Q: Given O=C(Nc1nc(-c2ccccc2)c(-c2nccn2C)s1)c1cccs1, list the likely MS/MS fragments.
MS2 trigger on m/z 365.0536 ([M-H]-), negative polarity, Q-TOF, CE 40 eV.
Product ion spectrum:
82.9956 100 C4H3S-
150.9976 35
254.0632 7
281.0518 8 C14H9N4OS-
349.0228 13 C17H9N4OS2-
365.0535 36 C18H13N4OS2-
CCS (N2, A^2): 189.8
